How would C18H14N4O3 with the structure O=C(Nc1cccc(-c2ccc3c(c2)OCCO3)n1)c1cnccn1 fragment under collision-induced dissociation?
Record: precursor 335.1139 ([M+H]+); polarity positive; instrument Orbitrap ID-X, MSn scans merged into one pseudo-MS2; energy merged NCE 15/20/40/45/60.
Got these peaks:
97.0395 = 24%
140.0494 = 14% C10H6N+
171.0553 = 17% C10H7N2O+
199.0502 = 23% C11H7N2O2+
212.0707 = 36% C13H10NO2+
230.0813 = 39%
255.0764 = 100% C14H11N2O3+
335.1136 = 93% C18H15N4O3+
